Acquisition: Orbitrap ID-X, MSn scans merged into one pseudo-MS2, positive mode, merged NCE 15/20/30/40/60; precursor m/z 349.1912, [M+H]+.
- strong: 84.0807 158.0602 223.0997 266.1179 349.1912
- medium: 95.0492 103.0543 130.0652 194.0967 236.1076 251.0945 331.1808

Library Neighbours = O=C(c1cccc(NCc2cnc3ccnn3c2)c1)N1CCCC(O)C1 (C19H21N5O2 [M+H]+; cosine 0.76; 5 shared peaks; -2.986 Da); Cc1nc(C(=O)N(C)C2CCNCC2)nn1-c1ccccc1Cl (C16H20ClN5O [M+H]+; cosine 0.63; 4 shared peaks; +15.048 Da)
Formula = C22H24N2O2
Precursor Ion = C22H25N2O2+
Fragments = 266.1179 C17H16NO2+; 158.0602 C10H8NO+; 84.0807 C5H10N+
Diagnostic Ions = 84.0807 = tetrahydropyridinium (piperidine type)
Rdbe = 12
Smiles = COc1ccc(-c2cc(C(O)C3CCCCN3)c3ccccc3n2)cc1
